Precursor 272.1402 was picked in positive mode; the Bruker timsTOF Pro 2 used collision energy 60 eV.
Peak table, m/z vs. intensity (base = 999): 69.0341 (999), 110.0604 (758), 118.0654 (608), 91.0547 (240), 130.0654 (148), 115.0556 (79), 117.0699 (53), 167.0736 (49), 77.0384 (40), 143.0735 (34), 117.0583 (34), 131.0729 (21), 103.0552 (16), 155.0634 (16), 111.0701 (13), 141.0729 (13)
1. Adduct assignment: [M+H]+
2. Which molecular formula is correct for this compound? C15H17N3O2
3. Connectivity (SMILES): Cc1nc(CN2c3ccccc3CC2C(N)=O)c(C)o1
